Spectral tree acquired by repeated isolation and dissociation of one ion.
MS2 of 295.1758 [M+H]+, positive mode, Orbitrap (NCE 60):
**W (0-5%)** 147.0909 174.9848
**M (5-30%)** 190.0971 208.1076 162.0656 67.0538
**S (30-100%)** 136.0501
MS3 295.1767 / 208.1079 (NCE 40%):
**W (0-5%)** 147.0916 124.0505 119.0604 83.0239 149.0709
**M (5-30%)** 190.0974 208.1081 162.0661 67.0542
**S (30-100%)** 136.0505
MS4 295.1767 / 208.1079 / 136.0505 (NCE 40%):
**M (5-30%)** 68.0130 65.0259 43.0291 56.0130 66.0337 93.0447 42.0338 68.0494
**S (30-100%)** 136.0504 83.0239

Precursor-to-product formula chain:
C14H23N4O3+, minus C4H9NO gives C10H14N3O2+, minus C4H8O gives C6H6N3O+
- Give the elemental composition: C14H22N4O3
- SMILES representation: Cn1nc(C2CCCOC2)cc1NC(=O)N1CCCCO1
